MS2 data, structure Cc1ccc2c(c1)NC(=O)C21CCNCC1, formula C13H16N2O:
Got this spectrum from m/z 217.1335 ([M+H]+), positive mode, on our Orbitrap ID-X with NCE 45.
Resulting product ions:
217.1334:0.52
215.1178:0.11
172.0754:0.08
170.0961:1.00
160.0753:0.12
155.0726:0.03
144.0804:0.06
56.0492:0.24
